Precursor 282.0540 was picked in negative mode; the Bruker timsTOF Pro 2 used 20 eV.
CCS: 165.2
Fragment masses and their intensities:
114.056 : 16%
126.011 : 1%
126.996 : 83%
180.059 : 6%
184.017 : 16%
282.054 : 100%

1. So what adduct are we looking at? [M-H]-
2. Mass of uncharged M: 283.0611
3. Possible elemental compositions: C13H14ClNO4 (+0.5 ppm), C14H9F4NO (-2.7 ppm), C9H15F2N3OS2 (-4.2 ppm), C11H13N3O4S (-4.9 ppm); 37 CHNOPSFCl formulas within 10 ppm
4. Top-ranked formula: C13H14ClNO4
5. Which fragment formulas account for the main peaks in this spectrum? 184.017 C8H7ClNO2-, 180.059 C10H11ClN-, 126.996 C6H4ClO-, 114.056 C5H8NO2-
6. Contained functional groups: carboxylic acid, amide, benzene ring, pyrrolidine, aryl chloride
7. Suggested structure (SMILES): O=C(O)C1CCN(C(=O)COc2ccccc2Cl)C1
